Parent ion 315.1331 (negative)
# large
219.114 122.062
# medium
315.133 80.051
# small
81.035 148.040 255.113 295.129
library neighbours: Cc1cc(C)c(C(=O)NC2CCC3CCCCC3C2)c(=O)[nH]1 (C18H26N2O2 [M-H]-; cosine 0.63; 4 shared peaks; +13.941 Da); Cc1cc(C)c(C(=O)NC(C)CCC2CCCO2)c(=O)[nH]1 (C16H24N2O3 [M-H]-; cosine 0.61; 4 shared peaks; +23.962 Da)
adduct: [M-H]-
formula: C15H19F3N2O2
precursor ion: C15H18F3N2O2-
fragments: 219.114 C12H15N2O2-; 122.062 C7H8NO-; 80.051 C5H6N-
smiles: Cc1cc(C)c(C(=O)N(CCC(F)(F)F)CC2CC2)c(=O)[nH]1
name: N-(cyclopropylmethyl)-4,6-dimethyl-2-oxo-N-(3,3,3-trifluoropropyl)-1,2-dihydropyridine-3-carboxamide
instrument: Bruker timsTOF Pro 2
collision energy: stepped 20/40/60 eV
ccs: 170.4
